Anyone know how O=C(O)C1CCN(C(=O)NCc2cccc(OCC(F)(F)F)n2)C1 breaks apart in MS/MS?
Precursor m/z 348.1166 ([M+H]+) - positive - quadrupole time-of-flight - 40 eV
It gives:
<mzs>98.061 116.071 121.053 127.036 142.050 190.048 208.059 233.054</mzs>
<intensities>8 5 2 3 3 100 7 9</intensities>
<ion>"C5H8NO+" "C5H10NO2+" "C7H7NO+" "" "C6H8NO3+" "C8H7F3NO+" "" "C9H8F3N2O2+"</ion>
Collision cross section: 172.5
